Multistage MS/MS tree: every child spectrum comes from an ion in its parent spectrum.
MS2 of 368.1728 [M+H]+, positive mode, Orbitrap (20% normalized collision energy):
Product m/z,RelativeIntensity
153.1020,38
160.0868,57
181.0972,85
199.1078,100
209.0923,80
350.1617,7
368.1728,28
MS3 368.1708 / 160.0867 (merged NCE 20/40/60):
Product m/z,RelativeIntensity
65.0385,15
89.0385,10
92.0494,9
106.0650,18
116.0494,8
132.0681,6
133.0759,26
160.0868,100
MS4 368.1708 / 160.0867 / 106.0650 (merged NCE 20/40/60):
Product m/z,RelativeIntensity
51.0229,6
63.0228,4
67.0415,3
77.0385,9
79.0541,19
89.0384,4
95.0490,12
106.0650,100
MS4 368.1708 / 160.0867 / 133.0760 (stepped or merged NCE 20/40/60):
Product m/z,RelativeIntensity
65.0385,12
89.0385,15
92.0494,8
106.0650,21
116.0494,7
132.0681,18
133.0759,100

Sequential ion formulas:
C19H22N5O3+, minus C10H12N2O3 gives C9H10N3+, minus C2H2N2 gives C7H8N+
C19H22N5O3+, minus C10H12N2O3 gives C9H10N3+, minus CHN gives C8H9N2+
- Predicted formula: C19H21N5O3
- Output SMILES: O=C(CN1C(=O)NC2(CCCCC2)C1=O)Nc1cccc(-c2cn[nH]c2)c1
